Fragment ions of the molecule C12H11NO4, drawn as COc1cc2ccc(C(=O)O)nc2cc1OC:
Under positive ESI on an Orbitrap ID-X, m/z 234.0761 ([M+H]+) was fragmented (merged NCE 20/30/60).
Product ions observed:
m/e:
103.0542,117.0573,130.0288,143.0367,144.0445,145.0522,157.0522,158.0237,172.0395,173.0473,188.0707,206.0811,234.0764
Height:
0.03,0.07,0.04,0.02,0.05,0.06,0.08,0.05,0.05,0.10,0.33,1.00,0.36
label:
-,-,-,C9H5NO+,C9H6NO+,C9H7NO+,C10H7NO+,C9H4NO2+,C10H6NO2+,C10H7NO2+,C11H10NO2+,C11H12NO3+,C12H12NO4+
